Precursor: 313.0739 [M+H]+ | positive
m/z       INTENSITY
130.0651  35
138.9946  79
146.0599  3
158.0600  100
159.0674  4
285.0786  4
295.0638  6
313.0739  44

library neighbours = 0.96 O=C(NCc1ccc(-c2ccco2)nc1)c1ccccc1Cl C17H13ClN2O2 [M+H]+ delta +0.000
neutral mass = 312.0666
formula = C17H13ClN2O2
precursor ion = C17H14ClN2O2+
fragments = 295.0638 C17H12ClN2O+, 285.0786 C16H14ClN2O+, 158.0600 C10H8NO+
smiles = COc1cc2ccccc2cc1C(=O)Nc1ccc(Cl)cn1
instrument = Orbitrap ID-X
collision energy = NCE 45
